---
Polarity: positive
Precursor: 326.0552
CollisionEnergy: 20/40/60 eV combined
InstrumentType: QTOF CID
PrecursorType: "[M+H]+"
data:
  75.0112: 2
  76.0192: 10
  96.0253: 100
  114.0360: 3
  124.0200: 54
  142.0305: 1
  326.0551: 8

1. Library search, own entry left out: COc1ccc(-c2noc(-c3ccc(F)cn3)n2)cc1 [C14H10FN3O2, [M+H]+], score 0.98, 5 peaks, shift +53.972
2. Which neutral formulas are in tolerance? C9H13F2N5O2S2 (+0.2 ppm), C14H7F4N3O2 (+1.5 ppm), C12H12F4NO3P (-3.6 ppm), C7H4F5N9O (+6.2 ppm), C11H16FNO5S2 (+7.8 ppm); 86 CHNOPSFCl formulas within 10 ppm
3. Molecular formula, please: C14H7F4N3O2
4. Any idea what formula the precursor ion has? C14H8F4N3O2+
5. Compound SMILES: Fc1ccc(-c2nc(-c3cc(OC(F)F)ccc3F)no2)nc1
6. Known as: 2-{3-[5-(difluoromethoxy)-2-fluorophenyl]-1,2,4-oxadiazol-5-yl}-5-fluoropyridine
